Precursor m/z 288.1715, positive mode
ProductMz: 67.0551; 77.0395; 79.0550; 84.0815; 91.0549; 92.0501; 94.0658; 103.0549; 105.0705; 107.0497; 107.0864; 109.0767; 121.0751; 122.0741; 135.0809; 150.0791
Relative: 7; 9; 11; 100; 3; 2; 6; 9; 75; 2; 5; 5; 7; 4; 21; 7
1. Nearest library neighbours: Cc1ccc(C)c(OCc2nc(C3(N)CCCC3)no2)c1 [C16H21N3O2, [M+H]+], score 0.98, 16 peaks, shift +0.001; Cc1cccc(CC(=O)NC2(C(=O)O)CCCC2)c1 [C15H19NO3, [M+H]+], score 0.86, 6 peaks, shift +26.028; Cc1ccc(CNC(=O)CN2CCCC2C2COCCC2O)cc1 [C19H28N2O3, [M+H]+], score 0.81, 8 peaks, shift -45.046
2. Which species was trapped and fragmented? [M+H-H2O]+
3. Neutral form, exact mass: 305.1739
4. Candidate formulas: C13H24FN3O4 (-1.0 ppm), C16H23N3O3 (+2.8 ppm), C14H25F2N3S (+3.5 ppm), C16H23F4N (-6.1 ppm); 16 CHNOPSFCl formulas within 10 ppm
5. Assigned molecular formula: C16H23N3O3
6. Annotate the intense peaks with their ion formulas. 135.0809 C9H11O+; 84.0815 C5H10N+; 79.0550 C6H7+
7. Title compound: 1-{2-[3-(1-methyl-1H-pyrrol-2-yl)morpholin-4-yl]-2-oxoethyl}piperidin-2-one
8. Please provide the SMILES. Cn1cccc1C1COCCN1C(=O)CN1CCCCC1=O
9. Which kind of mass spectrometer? Bruker timsTOF Pro 2
10. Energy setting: 40 eV
11. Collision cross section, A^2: 172.5
